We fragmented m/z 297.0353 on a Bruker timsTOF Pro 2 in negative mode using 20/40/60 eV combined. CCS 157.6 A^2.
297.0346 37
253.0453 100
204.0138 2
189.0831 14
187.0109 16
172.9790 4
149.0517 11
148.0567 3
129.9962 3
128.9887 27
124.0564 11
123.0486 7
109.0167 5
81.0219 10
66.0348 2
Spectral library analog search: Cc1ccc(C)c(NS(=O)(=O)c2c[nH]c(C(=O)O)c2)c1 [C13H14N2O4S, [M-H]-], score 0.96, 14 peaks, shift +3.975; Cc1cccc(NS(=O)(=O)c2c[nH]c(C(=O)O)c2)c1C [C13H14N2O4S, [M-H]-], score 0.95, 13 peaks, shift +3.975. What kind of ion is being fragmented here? [M-H]-. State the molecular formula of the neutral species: C12H11FN2O4S. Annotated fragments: 253.0453 C11H10FN2O2S-; 187.0109 C7H6FNO2S-; 128.9887 C4H3NO2S-. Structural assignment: Cc1cc(F)ccc1NS(=O)(=O)c1c[nH]c(C(=O)O)c1.
